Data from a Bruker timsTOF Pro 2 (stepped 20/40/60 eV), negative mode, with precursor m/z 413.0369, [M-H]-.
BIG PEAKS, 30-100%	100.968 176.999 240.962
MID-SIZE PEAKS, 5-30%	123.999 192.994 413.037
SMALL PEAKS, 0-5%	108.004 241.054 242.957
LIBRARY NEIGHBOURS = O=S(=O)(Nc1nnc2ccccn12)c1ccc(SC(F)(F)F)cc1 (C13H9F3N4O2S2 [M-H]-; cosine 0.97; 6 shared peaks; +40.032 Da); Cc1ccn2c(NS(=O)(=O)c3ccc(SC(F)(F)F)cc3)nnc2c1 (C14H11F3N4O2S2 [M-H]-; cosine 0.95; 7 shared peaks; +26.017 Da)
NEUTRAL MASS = 414.0432
CANDIDATE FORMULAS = C17H9F2N6O3P (0.0 ppm), C11H19N4O7PS2 (+2.2 ppm), C16H13F3N4O2S2 (+2.4 ppm), C15H10ClF3N6O3 (-3.2 ppm), C19H18ClF2O2PS (+4.8 ppm); 295 CHNOPSFCl formulas within 10 ppm
FORMULA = C16H13F3N4O2S2
RDBE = 11
SMILES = C(c1ccccc1)n1cc(NS(=O)(=O)c2ccc(SC(F)(F)F)cc2)nn1
